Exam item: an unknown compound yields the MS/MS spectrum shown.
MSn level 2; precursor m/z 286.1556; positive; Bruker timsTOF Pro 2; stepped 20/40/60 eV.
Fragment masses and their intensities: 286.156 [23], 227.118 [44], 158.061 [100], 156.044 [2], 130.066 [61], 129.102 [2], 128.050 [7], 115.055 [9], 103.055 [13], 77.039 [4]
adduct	[M+H]+
formula	C16H19N3O2
smiles	N1(Cc2cc3ccccc3[nH]c2=O)CCCC1C(=O)NC
